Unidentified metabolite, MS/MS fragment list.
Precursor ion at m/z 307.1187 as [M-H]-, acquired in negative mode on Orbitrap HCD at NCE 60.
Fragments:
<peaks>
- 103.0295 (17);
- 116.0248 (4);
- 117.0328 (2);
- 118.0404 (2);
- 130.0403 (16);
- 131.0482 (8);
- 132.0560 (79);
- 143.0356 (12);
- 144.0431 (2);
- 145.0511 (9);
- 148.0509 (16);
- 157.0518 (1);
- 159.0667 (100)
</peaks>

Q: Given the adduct [M-H]-, what is the neutral mass? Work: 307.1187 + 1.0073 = 308.1260 Da.
With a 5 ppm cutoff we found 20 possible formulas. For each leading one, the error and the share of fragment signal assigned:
C10H13FN10O +0.6 ppm, 100%
C13H12N10 +4.3 ppm, 94%
C17H16N4O2 -4.4 ppm, 100%
Equal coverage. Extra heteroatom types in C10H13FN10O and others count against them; C17H16N4O2 stands (-4.4 ppm, RDBE 12).
Diagnostic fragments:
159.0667 C8H7N4-, loss of C9H8O2
145.0511 C7H5N4-, loss of C10H10O2
143.0356 C7H3N4-, loss of C10H12O2
132.0560 C7H6N3-, loss of C10H9NO2
131.0482 C7H5N3-, loss of C10H10NO2
130.0403 C7H4N3-, loss of C10H11NO2
For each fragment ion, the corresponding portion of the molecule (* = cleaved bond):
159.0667 *CNc1ncnc2ncccc12
145.0511 *Nc1ncnc2ncccc12
143.0356 *Nc1ncnc2ncccc12
132.0560 *c1ncnc2ncccc12
Note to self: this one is c1cc(C(O)CNc2ncnc3ncccc23)cc2c1OCC2, C17H16N4O2.
